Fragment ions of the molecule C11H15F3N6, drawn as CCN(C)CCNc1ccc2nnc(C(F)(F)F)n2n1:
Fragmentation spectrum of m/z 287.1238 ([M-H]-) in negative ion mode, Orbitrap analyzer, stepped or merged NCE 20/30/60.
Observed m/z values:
LOW [≤ 5 %]: 188.0310, 228.0498
MID [5–30 %]: 159.0170, 215.0419, 88.0000, 242.0655
HIGH [> 30 %]: 187.0231, 287.1232
